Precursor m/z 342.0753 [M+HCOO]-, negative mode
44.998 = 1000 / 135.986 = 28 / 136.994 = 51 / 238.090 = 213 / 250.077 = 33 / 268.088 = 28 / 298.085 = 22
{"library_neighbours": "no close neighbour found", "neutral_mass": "297.0783", "candidate_formulas": "C11H17ClFNO5 (-2.8 ppm), C8H8F5N7 (+3.2 ppm), C10H14F3N3O2S (+4.1 ppm), C12H15N3O4S (-4.1 ppm); 23 CHNOPSFCl formulas within 5 ppm", "formula": "C12H15N3O4S", "rdbe": "7", "class": "Organoheterocyclic compounds / Benzoxadiazoles", "smiles": "O=[N+]([O-])c1ccc(SCCCCCCO)c2nonc12", "name": "NBDHEX", "instrument": "Orbitrap ID-X", "collision_energy": "NCE 15/20/60 merged"}
